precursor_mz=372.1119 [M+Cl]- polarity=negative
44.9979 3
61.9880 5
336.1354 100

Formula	C19H19N3O3
Precursor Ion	C19H19ClN3O3-
Smiles	c1c(OC)cccc1-c1cc(C(=O)Nc2cc(CO)ccc2C)[nH]n1
Instrument	Orbitrap ID-X
Collision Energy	15% (normalized)
